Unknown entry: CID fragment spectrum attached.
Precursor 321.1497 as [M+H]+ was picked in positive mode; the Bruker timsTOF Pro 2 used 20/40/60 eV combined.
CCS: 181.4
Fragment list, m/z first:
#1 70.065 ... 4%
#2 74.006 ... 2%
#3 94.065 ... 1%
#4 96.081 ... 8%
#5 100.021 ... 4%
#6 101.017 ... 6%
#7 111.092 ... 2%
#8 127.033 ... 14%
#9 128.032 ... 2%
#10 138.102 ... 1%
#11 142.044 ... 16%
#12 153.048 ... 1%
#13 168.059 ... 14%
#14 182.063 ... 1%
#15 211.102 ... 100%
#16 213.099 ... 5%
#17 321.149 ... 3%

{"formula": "C14H20N6OS", "smiles": "n1c(C)nsc1N1CCN(C(C)c2nc(C3CC3)no2)CC1"}
